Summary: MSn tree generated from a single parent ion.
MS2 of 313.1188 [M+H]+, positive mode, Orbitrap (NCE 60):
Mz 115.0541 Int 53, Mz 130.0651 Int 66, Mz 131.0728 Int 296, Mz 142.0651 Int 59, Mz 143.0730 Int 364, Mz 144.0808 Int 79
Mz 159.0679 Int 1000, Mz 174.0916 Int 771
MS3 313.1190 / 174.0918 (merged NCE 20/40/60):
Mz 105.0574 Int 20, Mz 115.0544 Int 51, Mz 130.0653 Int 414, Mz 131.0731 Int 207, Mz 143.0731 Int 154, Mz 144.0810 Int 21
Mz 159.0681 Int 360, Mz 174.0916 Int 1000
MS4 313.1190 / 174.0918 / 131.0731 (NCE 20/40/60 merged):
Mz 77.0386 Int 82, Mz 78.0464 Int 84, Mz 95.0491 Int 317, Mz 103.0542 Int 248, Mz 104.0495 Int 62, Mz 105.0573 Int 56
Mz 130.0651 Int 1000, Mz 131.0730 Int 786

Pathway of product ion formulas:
C17H17N2O4+, minus C6H5NO3 gives C11H12NO+, minus C2H3O gives C9H9N+
Identify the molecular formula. C17H16N2O4
Class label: Indoles
Known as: Piromelatine
Assigned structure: COc1ccc2[nH]cc(CCNC(=O)c3cc(=O)cco3)c2c1
